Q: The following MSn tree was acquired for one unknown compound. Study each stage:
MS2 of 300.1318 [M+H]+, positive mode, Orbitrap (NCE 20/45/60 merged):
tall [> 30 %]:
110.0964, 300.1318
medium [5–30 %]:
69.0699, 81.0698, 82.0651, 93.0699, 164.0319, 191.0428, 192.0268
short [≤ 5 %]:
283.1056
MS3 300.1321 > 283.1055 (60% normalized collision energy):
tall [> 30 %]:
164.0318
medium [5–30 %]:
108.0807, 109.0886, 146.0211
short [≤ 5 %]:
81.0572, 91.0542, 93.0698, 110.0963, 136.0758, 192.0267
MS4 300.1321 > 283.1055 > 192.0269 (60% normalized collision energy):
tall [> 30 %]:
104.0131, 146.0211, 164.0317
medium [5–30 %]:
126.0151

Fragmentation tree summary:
C14H17F3N3O+ -(H3N)-> C14H14F3N2O+
Formula	C14H16F3N3O
Smiles	O=C(NC12CCCC1NCC2)c1cc(C(F)(F)F)ccn1
